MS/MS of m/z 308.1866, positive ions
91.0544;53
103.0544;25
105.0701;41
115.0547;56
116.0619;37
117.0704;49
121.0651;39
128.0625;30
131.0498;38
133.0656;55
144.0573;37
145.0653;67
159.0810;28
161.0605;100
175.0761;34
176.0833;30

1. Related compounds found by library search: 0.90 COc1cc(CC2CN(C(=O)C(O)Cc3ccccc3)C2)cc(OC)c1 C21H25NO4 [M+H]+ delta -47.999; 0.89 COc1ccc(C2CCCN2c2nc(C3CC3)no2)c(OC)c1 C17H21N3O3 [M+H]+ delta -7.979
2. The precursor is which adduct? [M+H]+
3. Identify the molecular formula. C17H25NO4
4. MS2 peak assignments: 161.0605 C10H9O2+, 145.0653 C10H9O+, 115.0547 C9H7+
5. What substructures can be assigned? amide, alcohol, methoxy, benzene ring
6. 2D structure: COc1cc(CC2CN(C(=O)C(O)C(C)C)C2)cc(OC)c1
7. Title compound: (2S)-1-{3-[(3,5-dimethoxyphenyl)methyl]azetidin-1-yl}-2-hydroxy-3-methylbutan-1-one
8. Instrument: Bruker timsTOF Pro 2
9. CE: 60 eV
10. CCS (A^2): 167.2
